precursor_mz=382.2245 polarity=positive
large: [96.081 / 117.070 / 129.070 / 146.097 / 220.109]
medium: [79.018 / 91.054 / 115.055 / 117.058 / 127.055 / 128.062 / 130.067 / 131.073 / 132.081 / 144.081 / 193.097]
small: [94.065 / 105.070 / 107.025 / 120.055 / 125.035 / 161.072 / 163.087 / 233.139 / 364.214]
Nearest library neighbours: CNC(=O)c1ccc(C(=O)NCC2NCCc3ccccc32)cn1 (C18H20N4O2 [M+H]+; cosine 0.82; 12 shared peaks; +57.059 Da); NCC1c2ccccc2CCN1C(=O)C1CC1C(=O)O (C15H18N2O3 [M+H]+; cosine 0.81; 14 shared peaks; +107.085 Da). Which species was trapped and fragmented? [M+H]+. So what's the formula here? C21H27N5O2. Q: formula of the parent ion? C21H28N5O2+. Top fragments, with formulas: 220.109 C11H14N3O2+, 146.097 C10H12N+, 129.070 C10H9+, 117.070 C9H9+, 96.081 C6H10N+. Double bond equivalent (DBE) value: 11. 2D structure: N1CCc2ccccc2C1CNC(=O)c1cc2n(n1)CC1(CCNCC1)OC2. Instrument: Bruker timsTOF Pro 2. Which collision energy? 60 eV. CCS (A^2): 201.1.
